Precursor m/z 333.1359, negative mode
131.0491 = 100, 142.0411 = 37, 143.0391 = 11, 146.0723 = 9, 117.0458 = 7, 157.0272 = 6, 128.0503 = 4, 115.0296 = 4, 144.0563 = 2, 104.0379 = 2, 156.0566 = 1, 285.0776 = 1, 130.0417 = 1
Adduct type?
[M-H]-
Enter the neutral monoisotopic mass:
334.1430
Which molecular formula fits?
C19H18N4O2
Give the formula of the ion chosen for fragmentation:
C19H17N4O2-
Unsaturation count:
13
Connectivity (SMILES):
CNc1ccc(C#N)cc1NC(=O)Cc1c[nH]c2ccc(OC)cc12
Which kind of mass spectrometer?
Bruker timsTOF Pro 2
Collision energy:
60 eV
Collision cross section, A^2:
177.7
